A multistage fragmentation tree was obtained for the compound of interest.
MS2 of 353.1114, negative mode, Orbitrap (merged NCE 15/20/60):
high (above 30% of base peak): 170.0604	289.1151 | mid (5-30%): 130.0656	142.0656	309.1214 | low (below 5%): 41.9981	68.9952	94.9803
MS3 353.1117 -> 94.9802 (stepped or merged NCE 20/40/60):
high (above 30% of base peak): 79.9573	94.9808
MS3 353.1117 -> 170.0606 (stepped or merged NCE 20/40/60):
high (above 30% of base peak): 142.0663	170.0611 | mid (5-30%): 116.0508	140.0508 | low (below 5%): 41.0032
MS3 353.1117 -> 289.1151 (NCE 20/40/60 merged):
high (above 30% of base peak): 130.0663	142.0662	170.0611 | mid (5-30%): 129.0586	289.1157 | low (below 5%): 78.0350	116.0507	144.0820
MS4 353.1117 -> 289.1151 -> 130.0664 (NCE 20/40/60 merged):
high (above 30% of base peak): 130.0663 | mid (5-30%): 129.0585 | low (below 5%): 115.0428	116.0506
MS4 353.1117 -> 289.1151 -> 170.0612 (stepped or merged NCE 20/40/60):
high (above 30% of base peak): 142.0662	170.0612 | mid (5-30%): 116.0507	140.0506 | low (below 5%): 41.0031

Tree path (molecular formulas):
C17H16F3N2O3- -(C6H8F3NO2)-> C11H8NO-
C17H16F3N2O3- -(CHFO2)-> C16H15F2N2O- -(C7H7F2NO)-> C9H8N-
C17H16F3N2O3- -(CHFO2)-> C16H15F2N2O- -(C5H7F2N)-> C11H8NO-
1. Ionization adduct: [M-H]-
2. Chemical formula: C17H17F3N2O3
3. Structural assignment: C(=O)(Cn1c(C)cc2ccccc21)N1CCC(C(=O)O)(C(F)(F)F)C1
4. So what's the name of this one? 1-[2-(2-methyl-1H-indol-1-yl)acetyl]-3-(trifluoromethyl)pyrrolidine-3-carboxylic acid
